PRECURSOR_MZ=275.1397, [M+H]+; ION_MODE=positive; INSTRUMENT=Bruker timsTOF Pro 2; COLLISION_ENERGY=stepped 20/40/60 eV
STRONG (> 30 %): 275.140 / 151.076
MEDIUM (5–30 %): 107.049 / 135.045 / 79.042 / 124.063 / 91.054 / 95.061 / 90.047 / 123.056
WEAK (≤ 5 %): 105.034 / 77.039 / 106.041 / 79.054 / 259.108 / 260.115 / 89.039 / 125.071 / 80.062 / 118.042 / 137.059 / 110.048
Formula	C15H18N2O3
Groups	methoxy, aniline nitrogen, benzene ring, pyridine
Smiles	C(Nc1cnccc1OC)c1ccc(OC)c(OC)c1
